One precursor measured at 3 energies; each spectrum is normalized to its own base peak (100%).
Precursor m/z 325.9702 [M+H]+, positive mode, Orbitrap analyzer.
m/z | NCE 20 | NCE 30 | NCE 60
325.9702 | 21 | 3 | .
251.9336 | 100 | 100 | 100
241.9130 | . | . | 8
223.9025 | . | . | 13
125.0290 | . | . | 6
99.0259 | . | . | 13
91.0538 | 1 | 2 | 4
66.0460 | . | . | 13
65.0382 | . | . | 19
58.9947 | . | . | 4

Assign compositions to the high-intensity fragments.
251.9336 C6H7INS+; 66.0460 C5H6+; 65.0382 C5H5+
Molecular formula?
C9H12INO2S
Which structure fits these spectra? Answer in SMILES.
c1sc(I)nc1C(C)(C)C(=O)OCC
